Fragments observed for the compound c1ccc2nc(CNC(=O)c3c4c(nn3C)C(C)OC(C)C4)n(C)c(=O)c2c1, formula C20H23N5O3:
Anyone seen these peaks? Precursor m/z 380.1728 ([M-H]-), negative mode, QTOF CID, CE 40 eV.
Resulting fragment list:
102.0347 38
121.0775 14
144.0319 8
159.0563 100
199.0385 60
214.0620 46
Ion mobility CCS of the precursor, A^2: 197.6
